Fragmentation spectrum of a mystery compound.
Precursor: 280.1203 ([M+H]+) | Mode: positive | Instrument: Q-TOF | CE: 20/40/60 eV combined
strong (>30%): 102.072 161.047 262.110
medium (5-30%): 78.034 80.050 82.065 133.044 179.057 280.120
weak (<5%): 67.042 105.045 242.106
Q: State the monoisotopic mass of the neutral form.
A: 279.1132
Q: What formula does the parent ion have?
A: C12H15FN5O2+
Q: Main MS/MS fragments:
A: 262.110 C12H13FN5O+, 102.072 C5H9FN+, 78.034 C5H4N+
Q: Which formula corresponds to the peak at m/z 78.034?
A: C5H4N+
Q: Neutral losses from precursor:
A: H2O (water) to 262.110
Q: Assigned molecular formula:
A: C12H14FN5O2
Q: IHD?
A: 8
Q: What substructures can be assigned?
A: amide, alcohol, pyridine, pyrrolidine
Q: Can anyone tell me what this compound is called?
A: (4-fluoro-1-{3-methyl-3H-[1,2,3]triazolo[4,5-b]pyridine-7-carbonyl}pyrrolidin-2-yl)methanol
Q: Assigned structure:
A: Cn1nnc2c(C(=O)N3CC(F)CC3CO)ccnc21
